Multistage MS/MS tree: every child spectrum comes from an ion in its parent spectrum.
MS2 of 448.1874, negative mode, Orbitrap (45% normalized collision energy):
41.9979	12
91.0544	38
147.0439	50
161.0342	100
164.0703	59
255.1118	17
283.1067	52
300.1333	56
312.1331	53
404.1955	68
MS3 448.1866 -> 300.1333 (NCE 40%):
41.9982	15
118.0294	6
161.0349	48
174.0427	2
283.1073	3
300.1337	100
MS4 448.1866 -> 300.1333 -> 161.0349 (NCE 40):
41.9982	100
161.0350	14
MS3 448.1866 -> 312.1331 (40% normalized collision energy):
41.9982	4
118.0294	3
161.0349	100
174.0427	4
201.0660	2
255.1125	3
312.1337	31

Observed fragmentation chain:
C25H26N3O5- -(C9H8O2)-> C16H18N3O3- -(C8H13NO)-> C8H5N2O2-
C25H26N3O5- -(C8H8O2)-> C17H18N3O3-
adduct	[M-H]-
formula	C25H27N3O5
smiles	O=C(NC(Cc1ccccc1)C(=O)O)C1CCC(Cn2c(=O)[nH]c3ccccc3c2=O)CC1
